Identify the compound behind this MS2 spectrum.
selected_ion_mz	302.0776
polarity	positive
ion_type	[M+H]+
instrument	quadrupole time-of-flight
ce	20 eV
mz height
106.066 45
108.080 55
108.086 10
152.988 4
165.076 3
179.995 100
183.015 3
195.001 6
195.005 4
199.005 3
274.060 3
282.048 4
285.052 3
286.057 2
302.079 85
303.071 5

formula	C15H15N3S2
smiles	C(NCc1csc(-c2cccs2)n1)c1ccc(C)nc1
